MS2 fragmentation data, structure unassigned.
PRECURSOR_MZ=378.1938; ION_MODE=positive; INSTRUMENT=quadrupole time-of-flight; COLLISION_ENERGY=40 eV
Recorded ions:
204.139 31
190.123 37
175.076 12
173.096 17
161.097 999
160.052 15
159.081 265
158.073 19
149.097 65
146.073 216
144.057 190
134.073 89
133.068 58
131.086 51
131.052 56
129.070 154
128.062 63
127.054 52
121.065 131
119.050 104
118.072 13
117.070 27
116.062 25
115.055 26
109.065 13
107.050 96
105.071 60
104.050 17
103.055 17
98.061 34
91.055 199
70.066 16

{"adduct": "[M+H]+", "formula": "C21H23N5O2", "smiles": "COc1cccc(C2CC(N(C)C(=O)Cn3nnc(-c4ccccc4)n3)C2)c1"}
